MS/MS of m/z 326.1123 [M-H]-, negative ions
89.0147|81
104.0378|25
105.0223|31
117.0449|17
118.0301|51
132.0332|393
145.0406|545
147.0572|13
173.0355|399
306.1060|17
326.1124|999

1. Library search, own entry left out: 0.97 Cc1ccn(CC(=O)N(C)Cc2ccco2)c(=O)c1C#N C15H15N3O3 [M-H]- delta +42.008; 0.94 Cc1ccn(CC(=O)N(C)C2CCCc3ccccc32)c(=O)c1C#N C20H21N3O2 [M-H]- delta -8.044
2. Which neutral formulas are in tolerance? C15H16F3N3O2 (+0.4 ppm), C9H18FN5O7 (+1.7 ppm), C8H16F3N9S (-1.7 ppm), C13H21F3NO3P (-4.7 ppm); 52 CHNOPSFCl formulas within 10 ppm
3. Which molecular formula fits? C15H16F3N3O2
4. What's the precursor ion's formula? C15H15F3N3O2-
5. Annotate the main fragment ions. 173.0355 C9H5N2O2-; 145.0406 C8H5N2O-; 132.0332 C7H4N2O-; 118.0301 C7H4NO-; 89.0147 C5HN2-
6. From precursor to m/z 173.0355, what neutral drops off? C6H10F3N
7. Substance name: 4-methyl-2-oxo-1-{2-oxo-2-[3-(trifluoromethyl)piperidin-1-yl]ethyl}-1,2-dihydropyridine-3-carbonitrile
8. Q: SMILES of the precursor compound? Cc1ccn(CC(=O)N2CCCC(C(F)(F)F)C2)c(=O)c1C#N
9. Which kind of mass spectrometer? Bruker timsTOF Pro 2
10. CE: 20/40/60 eV combined
11. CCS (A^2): 168.5
